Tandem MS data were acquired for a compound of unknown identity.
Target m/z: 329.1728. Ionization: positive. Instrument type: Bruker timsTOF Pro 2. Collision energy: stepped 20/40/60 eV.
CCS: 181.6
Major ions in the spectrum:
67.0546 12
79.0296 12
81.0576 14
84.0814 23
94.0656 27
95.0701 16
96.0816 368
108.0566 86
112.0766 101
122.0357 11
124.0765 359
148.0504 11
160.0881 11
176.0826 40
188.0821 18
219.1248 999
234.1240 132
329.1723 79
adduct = [M+H]+
neutral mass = 328.1648
precursor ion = C16H21N6O2+
fragments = 234.1240 C12H16N3O2+; 219.1248 C11H15N4O+; 176.0826 C9H10N3O+; 124.0765 C7H10NO+; 112.0766 C6H10NO+; 108.0566 C5H6N3+; 96.0816 C6H10N+
diagnostic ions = 84.0814 = tetrahydropyridinium (piperidine type)
formula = C16H20N6O2
rdbe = 10
groups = amide, tertiary amine, piperidine, pyrimidine
smiles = c1ccnc(NC(=O)C2CCN(Cc3nc(C4CC4)no3)CC2)n1
name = 1-[(3-cyclopropyl-1,2,4-oxadiazol-5-yl)methyl]-N-(pyrimidin-2-yl)piperidine-4-carboxamide
